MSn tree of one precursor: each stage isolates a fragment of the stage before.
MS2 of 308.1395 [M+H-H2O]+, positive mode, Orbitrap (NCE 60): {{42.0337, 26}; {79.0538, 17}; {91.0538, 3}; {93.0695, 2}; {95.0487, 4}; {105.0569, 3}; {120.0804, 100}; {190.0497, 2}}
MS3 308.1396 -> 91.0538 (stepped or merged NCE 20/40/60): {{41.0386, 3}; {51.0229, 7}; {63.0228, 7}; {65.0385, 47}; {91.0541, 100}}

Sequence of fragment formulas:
C18H18N3O2+ -(C11H11N3O2)-> C7H7+
Composition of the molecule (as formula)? C18H19N3O3. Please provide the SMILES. Cn1cccc1C(O)CCNC(=O)c1cc(-c2ccccc2)on1.
